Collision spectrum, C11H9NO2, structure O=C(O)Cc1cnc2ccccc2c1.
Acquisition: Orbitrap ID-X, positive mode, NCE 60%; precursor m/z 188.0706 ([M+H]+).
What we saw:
143.073 100
115.054 27
142.065 18
117.057 6
116.062 6
170.060 5
160.075 3
130.065 2
